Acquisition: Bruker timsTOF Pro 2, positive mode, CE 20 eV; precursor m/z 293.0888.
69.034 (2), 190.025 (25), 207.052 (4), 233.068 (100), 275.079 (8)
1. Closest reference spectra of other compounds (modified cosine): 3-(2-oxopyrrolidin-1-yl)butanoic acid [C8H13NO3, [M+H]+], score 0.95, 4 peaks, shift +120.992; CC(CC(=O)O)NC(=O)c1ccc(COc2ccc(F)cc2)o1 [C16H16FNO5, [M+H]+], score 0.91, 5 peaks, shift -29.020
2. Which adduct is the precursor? [M+H]+
3. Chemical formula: C12H12N4O5
4. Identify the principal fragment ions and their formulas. 275.079 C12H11N4O4+, 233.068 C10H9N4O3+, 190.025 C8H4N3O3+
5. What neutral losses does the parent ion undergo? H2O (water) to 275.079, C2H4O2 (acetic acid) to 233.068
6. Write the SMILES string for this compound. CC(CC(=O)O)NC(=O)c1n[nH]c2ccc([N+](=O)[O-])cc12
